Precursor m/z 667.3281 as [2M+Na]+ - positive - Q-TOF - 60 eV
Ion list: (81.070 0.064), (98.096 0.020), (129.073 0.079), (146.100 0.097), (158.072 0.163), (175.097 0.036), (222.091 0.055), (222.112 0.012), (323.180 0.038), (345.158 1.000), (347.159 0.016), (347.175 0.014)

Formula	C17H23FN2O3
Precursor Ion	C34H46F2N4NaO6+
Fragments	345.158 C17H23FN2NaO3+
Smiles	CC(C)(C)C(=O)Nc1ccc(F)c(C(=O)NC2CCCOC2)c1
